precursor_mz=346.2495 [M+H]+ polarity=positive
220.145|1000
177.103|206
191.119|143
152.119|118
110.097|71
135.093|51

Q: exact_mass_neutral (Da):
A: 345.2416
Q: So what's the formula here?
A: C20H31N3O2
Q: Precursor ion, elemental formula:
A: C20H32N3O2+
Q: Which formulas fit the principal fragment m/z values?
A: 220.145 C12H18N3O+, 191.119 C11H15N2O+, 177.103 C10H13N2O+, 152.119 C8H14N3+, 135.093 C8H11N2+, 110.097 C7H12N+
Q: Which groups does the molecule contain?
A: amide; pyrrolidine
Q: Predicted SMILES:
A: C(=O)(C(CCC)CCC)N1CC2CCCC2(c2nnc(C3CC3)o2)C1
Q: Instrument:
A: Bruker timsTOF Pro 2
Q: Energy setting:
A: 40 eV
Q: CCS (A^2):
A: 186.3
